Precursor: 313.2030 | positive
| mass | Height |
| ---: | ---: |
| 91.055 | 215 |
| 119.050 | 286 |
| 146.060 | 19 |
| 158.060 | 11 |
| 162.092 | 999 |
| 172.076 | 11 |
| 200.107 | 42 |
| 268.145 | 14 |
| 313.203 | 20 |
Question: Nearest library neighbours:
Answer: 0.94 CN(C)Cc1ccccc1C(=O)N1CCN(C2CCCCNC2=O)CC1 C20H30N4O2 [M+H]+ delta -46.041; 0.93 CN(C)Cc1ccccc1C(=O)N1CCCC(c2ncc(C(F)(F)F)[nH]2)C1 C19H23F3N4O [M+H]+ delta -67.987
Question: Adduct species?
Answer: [M+H]+
Question: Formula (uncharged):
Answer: C18H24N4O
Question: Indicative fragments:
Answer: 91.055 = benzyl/tropylium
Question: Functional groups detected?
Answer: amide; tertiary amine; benzene ring; piperidine; pyrazole
Question: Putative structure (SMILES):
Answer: CN(C)Cc1ccccc1C(=O)N1CCCC(n2cccn2)C1
Question: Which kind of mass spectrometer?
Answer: Bruker timsTOF Pro 2
Question: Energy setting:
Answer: 20/40/60 eV combined
Question: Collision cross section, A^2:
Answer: 169.8
